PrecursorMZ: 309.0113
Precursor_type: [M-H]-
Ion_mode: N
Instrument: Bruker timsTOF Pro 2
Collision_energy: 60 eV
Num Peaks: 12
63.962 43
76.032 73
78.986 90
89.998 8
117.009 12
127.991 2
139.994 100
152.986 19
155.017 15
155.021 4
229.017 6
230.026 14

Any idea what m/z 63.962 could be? O2S-
Fragment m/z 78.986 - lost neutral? C12H7ClN2O
Provide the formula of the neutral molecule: C13H11ClN2O3S
Q: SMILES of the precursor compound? CS(=O)(=O)c1ccc(C(=O)Nc2ccc(Cl)cn2)cc1
